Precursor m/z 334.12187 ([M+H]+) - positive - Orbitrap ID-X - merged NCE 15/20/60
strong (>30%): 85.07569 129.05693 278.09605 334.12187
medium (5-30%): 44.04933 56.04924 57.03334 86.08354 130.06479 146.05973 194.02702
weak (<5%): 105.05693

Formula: C16H19N3O3S
Structure, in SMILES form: O=S(=O)(c1cccc2cnccc12)N1CCN(C(=O)CC)CC1
